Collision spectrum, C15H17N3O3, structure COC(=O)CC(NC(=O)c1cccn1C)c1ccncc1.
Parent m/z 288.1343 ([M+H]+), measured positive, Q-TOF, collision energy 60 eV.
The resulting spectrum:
# mid [5-30%]
105.045 [C6H5N2+],104.050 [C7H6N+],147.055 [C8H7N2O+]
# high [30-100%]
121.076 [C7H9N2+],108.045 [C6H6NO+],107.060 [C6H7N2+],80.049 [C5H6N+],94.065 [C6H8N+]
